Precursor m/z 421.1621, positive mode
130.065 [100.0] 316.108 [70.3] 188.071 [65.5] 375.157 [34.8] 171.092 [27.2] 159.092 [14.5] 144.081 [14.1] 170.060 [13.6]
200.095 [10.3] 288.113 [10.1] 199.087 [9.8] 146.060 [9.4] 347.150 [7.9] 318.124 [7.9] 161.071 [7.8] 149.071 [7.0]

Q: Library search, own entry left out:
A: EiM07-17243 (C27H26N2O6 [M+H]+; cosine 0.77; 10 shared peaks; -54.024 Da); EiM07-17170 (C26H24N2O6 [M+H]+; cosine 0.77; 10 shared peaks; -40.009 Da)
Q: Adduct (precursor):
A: [M+H]+
Q: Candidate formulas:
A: C20H28Cl2F2N2O (+0.4 ppm), C21H20N6O4 (+0.5 ppm), C18H24ClF3N4O2 (+2.0 ppm), C18H21FN6O5 (-2.2 ppm), C14H22F6N6S (+4.1 ppm); 90 CHNOPSFCl formulas within 5 ppm
Q: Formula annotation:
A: C21H20N6O4
Q: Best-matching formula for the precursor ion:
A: C21H21N6O4+
Q: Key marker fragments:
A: 159.092 = tryptophan immonium, 130.065 = indolylmethyl (quinolinium)
Q: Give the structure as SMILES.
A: Cn1nnc(-c2ccc(OCC(=O)NC(Cc3c[nH]c4ccccc34)C(=O)O)cc2)n1
Q: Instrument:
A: Orbitrap ID-X
Q: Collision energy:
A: 30% (normalized)
